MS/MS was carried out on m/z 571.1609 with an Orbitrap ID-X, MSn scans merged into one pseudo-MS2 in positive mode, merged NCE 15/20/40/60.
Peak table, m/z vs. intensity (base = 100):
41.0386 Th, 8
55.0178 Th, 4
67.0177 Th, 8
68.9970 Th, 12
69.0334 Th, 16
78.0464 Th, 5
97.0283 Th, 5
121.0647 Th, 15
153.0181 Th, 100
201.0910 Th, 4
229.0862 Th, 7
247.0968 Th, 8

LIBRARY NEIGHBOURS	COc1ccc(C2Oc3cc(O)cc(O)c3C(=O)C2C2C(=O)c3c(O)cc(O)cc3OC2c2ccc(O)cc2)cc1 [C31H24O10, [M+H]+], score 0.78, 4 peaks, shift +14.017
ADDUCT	[M+H]+
FORMULA	C32H26O10
PRECURSOR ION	C32H27O10+
FRAGMENTS	247.0968 C14H15O4+; 153.0181 C7H5O4+; 121.0647 C8H9O+; 67.0177 C4H3O+; 41.0386 C3H5+
NP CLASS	Shikimates and Phenylpropanoids > Flavonoids > Flavanones
GROUPS	ketone, phenol, methoxy, benzene ring
NAME	(-)-CHAMAEJASMENIN B
SMILES	COc1ccc(C2Oc3cc(O)cc(O)c3C(=O)C2C2C(=O)c3c(O)cc(O)cc3OC2c2ccc(OC)cc2)cc1
REPORTED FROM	Stellera chamaejasme, Wikstroemia sikokiana, Wikstroemia indica
